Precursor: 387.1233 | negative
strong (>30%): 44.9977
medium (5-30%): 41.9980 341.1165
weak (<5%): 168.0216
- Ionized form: [M+HCOO]-
- What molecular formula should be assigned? C18H19ClN4O
- Assign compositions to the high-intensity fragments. 341.1165 C18H18ClN4O-; 168.0216 C8H7ClNO-; 41.9980 CNO-
- Assigned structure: CCn1c(CCNC(=O)Cc2ccc(Cl)cc2)nc2cccnc21
- Name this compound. 2-(4-CHLOROPHENYL)-N-(2-{3-ETHYL-3H-IMIDAZO[4,5-B]PYRIDIN-2-YL}ETHYL)ACETAMIDE
- Instrument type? Orbitrap ID-X
- Which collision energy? NCE 15
